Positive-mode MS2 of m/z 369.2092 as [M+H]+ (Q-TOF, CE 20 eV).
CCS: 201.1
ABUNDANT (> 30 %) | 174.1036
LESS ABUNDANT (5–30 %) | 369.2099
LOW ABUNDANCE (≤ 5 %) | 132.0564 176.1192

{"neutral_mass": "368.2012", "formula": "C21H25FN4O", "precursor_ion": "C21H26FN4O+", "smiles": "c12ncc(CN3CCC(Oc4ccc(F)cc4)CC3)cc1cnn2C(C)C"}
